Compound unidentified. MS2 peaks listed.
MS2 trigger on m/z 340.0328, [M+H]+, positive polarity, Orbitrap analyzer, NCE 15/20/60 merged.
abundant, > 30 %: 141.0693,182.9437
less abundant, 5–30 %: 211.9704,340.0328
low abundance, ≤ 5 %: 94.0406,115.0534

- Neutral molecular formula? C18H14BrNO
- What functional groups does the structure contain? amide; benzene ring; aryl bromide
- Translate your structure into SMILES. O=C(NCc1cccc2ccccc12)c1ccccc1Br
